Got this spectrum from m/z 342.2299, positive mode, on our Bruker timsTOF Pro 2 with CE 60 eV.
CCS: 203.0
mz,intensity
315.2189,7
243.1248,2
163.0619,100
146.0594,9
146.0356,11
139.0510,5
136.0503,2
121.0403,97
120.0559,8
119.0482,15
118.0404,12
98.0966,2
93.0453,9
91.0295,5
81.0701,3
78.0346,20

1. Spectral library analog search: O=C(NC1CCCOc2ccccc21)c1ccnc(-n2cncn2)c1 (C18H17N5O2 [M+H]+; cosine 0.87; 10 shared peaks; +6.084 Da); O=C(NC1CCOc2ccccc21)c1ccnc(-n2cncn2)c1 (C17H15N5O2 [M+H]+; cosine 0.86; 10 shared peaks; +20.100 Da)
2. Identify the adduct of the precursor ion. [M+H]+
3. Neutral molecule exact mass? 341.2216
4. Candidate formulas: C18H32ClN3O (-2.2 ppm), C19H27N5O (+3.1 ppm), C16H31N5OS (-6.8 ppm), C18H31NO5 (+7.0 ppm); 16 CHNOPSFCl formulas within 10 ppm
5. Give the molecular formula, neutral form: C19H27N5O
6. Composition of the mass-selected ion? C19H28N5O+
7. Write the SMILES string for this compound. CCC(C)(C)C1CCC(NC(=O)c2ccnc(-n3cncn3)c2)CC1
8. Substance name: N-[4-(2-methylbutan-2-yl)cyclohexyl]-2-(1H-1,2,4-triazol-1-yl)pyridine-4-carboxamide
